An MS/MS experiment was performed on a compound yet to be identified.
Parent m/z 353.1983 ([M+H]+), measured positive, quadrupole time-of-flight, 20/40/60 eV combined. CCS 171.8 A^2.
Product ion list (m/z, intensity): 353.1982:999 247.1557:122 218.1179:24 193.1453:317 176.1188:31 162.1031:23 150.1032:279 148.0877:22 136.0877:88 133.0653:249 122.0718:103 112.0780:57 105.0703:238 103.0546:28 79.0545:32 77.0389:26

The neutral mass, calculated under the [M+H]+ assumption, is 353.1983 - 1.0073 = 352.1910 Da.
38 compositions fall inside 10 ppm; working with C20H24N4O2 (+3.1 ppm; RDBE 11).
Working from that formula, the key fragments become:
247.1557 C13H19N4O+, loss of C7H6O
193.1453 C10H17N4+, loss of C10H8O2
150.1032 C8H12N3+, loss of C12H13NO2
133.0653 C9H9O+, loss of C11H16N4O
105.0703 C8H9+, loss of C12H16N4O2
Fragment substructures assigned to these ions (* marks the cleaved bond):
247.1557 *CC(*)C(=O)N1CCCN(c2ccc(C)nn2)CC1
193.1453 *N1CCCN(c2ccc(C)nn2)CC1
133.0653 *C1CCc2ccccc2O1
105.0703 *CCc1ccccc1*
Identified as Cc1ccc(N2CCCN(C(=O)C3CCc4ccccc4O3)CC2)nn1 (molecular formula C20H24N4O2).
